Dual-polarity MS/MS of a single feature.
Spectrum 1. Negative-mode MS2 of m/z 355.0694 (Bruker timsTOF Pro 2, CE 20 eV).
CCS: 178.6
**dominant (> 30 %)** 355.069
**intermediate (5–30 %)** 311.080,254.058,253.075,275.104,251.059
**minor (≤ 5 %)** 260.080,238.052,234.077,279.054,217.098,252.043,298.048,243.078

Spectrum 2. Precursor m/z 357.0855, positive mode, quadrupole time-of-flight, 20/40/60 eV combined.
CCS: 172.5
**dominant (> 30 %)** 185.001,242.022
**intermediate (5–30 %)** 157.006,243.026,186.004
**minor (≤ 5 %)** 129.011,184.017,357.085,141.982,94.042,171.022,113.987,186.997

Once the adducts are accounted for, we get 356.0767 from 355.0694 as [M-H]-, 356.0782 from 357.0855 as [M+H]+.
FORMULA	C15H17ClN2O6
FRAGMENTS	from the [M-H]- precursor, 311.080 C14H16ClN2O4-; 275.104 C14H15N2O4-; 254.058 C12H13ClNO3-; 253.075 C12H14ClN2O2-; 251.059 C12H12ClN2O2-
SMILES	COc1cc(C(=O)N2CCCC2C(=O)O)cc(Cl)c1OCC(N)=O
NAME	(2R)-1-[4-(carbamoylmethoxy)-3-chloro-5-methoxybenzoyl]pyrrolidine-2-carboxylic acid
